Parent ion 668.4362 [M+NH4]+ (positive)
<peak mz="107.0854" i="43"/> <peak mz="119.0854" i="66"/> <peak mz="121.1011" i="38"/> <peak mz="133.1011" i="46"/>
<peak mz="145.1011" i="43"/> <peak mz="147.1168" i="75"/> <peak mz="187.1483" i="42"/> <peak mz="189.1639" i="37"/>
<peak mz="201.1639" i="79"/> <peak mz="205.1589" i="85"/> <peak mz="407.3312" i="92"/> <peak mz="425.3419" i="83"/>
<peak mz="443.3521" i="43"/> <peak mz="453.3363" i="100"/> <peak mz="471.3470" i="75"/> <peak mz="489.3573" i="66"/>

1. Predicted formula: C36H58O10
2. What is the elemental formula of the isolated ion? C36H62NO10+
3. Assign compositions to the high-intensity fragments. 489.3573 C30H49O5+, 471.3470 C30H47O4+, 453.3363 C30H45O3+, 425.3419 C29H45O2+, 407.3312 C29H43O+, 205.1589 C14H21O+, 201.1639 C15H21+, 147.1168 C11H15+
4. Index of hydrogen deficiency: 8
5. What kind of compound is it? Lipids and lipid-like molecules > Prenol lipids > Terpene glycosides
6. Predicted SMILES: CC1CCC2(C(=O)OC3OC(CO)C(O)C(O)C3O)CCC3(C)C(=CCC4C5(C)CC(O)C(O)C(C)(C)C5CCC43C)C2C1(C)O
7. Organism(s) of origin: Rubus ellipticus, Rosa laevigata, among others
8. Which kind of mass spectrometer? Orbitrap ID-X, MSn scans merged into one pseudo-MS2
9. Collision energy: merged NCE 15/20/40/60
